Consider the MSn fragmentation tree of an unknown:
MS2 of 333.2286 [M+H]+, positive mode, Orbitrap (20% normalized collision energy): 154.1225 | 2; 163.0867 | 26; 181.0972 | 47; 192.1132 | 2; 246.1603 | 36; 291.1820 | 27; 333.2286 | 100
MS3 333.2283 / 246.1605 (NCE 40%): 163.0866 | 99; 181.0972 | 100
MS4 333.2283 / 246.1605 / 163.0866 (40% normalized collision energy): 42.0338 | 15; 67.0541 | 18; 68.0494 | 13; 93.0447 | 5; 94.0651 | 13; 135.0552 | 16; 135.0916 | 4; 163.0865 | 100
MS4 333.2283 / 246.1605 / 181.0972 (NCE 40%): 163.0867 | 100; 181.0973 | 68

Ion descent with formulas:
C18H29N4O2+, minus C4H9NO gives C14H20N3O+, minus C5H9N gives C9H11N2O+
{"formula": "C18H28N4O2", "smiles": "CC1CN(C(=O)c2nn(C)c3c2CCCC3)CC1N1CCOCC1"}
